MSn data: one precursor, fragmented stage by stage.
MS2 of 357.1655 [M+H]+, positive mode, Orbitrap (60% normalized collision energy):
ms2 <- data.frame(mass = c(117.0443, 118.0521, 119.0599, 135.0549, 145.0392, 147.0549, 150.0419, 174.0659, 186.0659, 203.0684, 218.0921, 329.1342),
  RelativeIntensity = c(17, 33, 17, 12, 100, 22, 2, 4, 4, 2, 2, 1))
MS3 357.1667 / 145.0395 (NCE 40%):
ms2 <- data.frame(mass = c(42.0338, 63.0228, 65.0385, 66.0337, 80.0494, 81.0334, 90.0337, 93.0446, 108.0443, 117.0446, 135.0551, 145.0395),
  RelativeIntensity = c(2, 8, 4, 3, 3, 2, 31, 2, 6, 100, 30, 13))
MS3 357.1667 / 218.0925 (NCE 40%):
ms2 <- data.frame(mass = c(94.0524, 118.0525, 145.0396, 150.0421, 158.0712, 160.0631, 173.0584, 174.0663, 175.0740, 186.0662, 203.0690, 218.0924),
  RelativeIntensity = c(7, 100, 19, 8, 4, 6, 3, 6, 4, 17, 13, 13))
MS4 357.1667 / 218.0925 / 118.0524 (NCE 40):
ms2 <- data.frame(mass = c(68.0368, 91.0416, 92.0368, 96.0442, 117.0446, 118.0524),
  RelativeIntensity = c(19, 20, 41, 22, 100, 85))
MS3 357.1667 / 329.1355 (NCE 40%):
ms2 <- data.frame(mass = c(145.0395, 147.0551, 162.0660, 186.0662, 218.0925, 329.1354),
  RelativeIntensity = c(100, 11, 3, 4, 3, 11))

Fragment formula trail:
C17H21N6O3+, minus C9H16N4O2 gives C8H5N2O+
C17H21N6O3+, minus C6H9N3O gives C11H12N3O2+, minus C4H6NO2 gives C7H6N2+
C17H21N6O3+, minus C2H4 gives C15H17N6O3+
FORMULA	C17H20N6O3
SMILES	CCn1c(C2CC(OC)CN2C(=O)c2ccc3nccn3c2)n[nH]c1=O
